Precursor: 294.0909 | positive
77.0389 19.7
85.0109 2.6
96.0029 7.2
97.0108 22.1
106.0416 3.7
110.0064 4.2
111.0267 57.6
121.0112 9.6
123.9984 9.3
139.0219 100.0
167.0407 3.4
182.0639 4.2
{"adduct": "[M+H]+", "neutral_mass": "293.0834", "candidate_formulas": "C7H14F3N3O6 (+0.5 ppm), C13H15N3O3S (+0.7 ppm), C11H17F2N3S2 (+1.5 ppm), C12H20ClNO3S (-5.5 ppm), C9H17ClN5O2P (+9.5 ppm); 44 CHNOPSFCl formulas within 10 ppm", "formula": "C13H15N3O3S", "fragments": "139.0219 C7H7OS+; 111.0267 C6H7S+; 97.0108 C5H5S+", "smiles": "CCc1ccsc1C(=O)NCCn1cnc(C(=O)O)c1", "instrument": "Bruker timsTOF Pro 2", "collision_energy": "60 eV", "ccs": "166.9"}
